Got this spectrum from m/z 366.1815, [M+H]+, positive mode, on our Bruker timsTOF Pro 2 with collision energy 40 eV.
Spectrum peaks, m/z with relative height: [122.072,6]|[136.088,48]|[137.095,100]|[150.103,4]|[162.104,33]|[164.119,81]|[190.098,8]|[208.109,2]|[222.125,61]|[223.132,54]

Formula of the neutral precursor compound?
C21H23N3O3
Propose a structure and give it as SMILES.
CC(Oc1ccc2ccccc2c1)c1nnc2n1CCC(C(=O)OC)CC2
